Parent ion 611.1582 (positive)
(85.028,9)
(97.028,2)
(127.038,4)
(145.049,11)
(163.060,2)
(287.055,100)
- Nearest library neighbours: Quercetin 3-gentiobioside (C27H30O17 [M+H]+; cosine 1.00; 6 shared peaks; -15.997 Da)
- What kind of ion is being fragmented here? [M+H]+
- Which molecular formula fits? C27H30O16
- Note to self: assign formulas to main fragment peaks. 287.055 C15H11O6+; 145.049 C6H9O4+; 85.028 C4H5O2+
- Chemical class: Flavonoids
- Natural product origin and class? Shikimates and Phenylpropanoids > Flavonoids > Flavonols
- Best-matching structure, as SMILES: O=c1c(OC2OC(COC3OC(CO)C(O)C(O)C3O)C(O)C(O)C2O)c(-c2ccc(O)cc2)oc2cc(O)cc(O)c12
- Compound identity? Kaempferol 3-O-gentiobioside
- Organisms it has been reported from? Senna alata, Tribulus terrestris, Meconopsis horridula, Meconopsis grandis, among others
- MS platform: Orbitrap ID-X
- Collision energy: 20% (normalized)
